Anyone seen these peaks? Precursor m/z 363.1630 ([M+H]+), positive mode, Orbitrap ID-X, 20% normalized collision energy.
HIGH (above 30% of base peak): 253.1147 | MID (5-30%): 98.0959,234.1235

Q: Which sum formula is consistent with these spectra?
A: C18H20F2N4O2
Q: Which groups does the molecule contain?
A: urea, benzene ring, piperidine, pyrimidine, aryl fluoride
Q: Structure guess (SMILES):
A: Cc1cnc(OCC2CCCN(C(=O)Nc3c(F)cccc3F)C2)nc1
